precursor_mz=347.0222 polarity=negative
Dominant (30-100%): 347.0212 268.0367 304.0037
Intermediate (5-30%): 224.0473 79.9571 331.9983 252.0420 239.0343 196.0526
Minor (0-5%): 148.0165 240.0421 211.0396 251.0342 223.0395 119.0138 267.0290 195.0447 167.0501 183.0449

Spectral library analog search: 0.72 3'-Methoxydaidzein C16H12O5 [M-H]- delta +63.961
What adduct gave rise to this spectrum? [M-H]-
Molecule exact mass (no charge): 348.0304
Which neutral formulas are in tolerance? C15H7F3N4OS (+0.6 ppm), C14H18Cl2N2S2 (+1.8 ppm), C16H12O7S (-2.6 ppm), C12H20Cl2FO2PS (+3.5 ppm); 71 CHNOPSFCl formulas within 5 ppm
Which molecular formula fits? C16H12O7S
Major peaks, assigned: 331.9983 C15H8O7S-, 304.0037 C14H8O6S-, 252.0420 C15H8O4-, 251.0342 C15H7O4-, 224.0473 C14H8O3-, 79.9571 O3S-
So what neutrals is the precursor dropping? CH3 (a methyl radical) to 331.9983
Assigned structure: c1(S(=O)(=O)O)cc(-c2coc3cc(O)ccc3c2=O)ccc1OC
Which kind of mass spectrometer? Orbitrap ID-X, MSn scans merged into one pseudo-MS2
Collision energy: NCE 20/40/45/60 merged
